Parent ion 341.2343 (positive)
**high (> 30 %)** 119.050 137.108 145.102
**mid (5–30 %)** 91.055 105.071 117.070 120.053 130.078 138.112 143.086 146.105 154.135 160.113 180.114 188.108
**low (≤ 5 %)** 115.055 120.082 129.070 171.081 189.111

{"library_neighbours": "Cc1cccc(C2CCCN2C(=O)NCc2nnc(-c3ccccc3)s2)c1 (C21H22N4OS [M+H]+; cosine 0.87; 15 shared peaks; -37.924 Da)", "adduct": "[M+H]+", "candidate_formulas": "C20H28N4O (+2.1 ppm), C20H36S2 (+3.5 ppm), C19H32O5 (+6.0 ppm); 20 CHNOPSFCl formulas within 10 ppm", "formula": "C20H28N4O", "precursor_ion": "C20H29N4O+", "fragments": "180.114 C9H14N3O+, 145.102 C11H13+, 137.108 C8H13N2+, 105.071 C8H9+, 91.055 C7H7+", "diagnostic_ions": "91.055 = benzyl/tropylium", "smiles": "Cc1ccccc1C1CCCN1C(=O)NCCc1c(C)nn(C)c1C", "instrument": "Bruker timsTOF Pro 2", "collision_energy": "40 eV", "ccs": "171.7"}
